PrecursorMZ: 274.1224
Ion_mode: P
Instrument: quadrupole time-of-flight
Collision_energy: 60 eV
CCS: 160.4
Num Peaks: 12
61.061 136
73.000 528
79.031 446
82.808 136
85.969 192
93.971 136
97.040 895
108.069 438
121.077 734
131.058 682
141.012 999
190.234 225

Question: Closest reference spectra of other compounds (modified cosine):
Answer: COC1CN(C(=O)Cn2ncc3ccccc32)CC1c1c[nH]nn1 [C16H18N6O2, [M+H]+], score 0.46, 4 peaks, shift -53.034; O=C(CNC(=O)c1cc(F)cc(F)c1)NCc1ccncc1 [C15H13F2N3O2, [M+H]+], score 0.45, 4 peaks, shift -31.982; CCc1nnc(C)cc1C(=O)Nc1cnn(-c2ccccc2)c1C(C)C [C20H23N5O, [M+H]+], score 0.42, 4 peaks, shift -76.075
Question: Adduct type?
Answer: [M+H]+
Question: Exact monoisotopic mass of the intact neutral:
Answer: 273.1147
Question: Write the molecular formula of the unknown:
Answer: C11H19N3O3S
Question: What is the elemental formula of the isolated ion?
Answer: C11H20N3O3S+
Question: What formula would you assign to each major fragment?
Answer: 97.040 C4H5N2O+, 73.000 C2H3NS+
Question: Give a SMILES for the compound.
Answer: Cc1onc(N)c1S(=O)(=O)N(C)C(C)C1(C)CC1
